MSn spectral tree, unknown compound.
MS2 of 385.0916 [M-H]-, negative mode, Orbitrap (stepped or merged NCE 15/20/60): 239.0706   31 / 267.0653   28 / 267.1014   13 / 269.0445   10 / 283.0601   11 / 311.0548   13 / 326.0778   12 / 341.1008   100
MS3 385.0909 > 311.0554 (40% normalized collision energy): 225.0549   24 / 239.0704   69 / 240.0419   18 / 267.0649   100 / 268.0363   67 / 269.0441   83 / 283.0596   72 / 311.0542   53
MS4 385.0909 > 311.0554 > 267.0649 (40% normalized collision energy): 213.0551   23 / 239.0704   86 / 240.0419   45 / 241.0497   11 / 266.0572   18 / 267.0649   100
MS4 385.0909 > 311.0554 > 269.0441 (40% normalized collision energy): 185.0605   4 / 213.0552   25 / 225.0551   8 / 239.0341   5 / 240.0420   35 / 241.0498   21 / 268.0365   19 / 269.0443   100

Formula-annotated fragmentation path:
C20H17O8- -(C3H6O2)-> C17H11O6- -(CO2)-> C16H11O4-
C20H17O8- -(C3H6O2)-> C17H11O6- -(C2H2O)-> C15H9O5-
1. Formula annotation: C20H18O8
2. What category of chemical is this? Benzene and substituted derivatives / Biphenyls and derivatives
3. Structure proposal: COc1c(C2=CC(=O)CC(OC)C(=O)O2)cc(O)c(-c2ccc(O)cc2)c1O
